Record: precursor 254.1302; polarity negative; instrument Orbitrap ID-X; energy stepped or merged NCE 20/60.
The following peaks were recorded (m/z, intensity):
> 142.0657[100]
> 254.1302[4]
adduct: [M-H]-
candidate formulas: C7H19ClFN7 (+0.1 ppm), C15H17N3O (+1.2 ppm), C12H18FN3O2 (-3.2 ppm), C7H21N5O3S (+3.8 ppm)
formula: C15H17N3O
smiles: O=C(Nc1cccc2ccccc12)NC1CCNC1
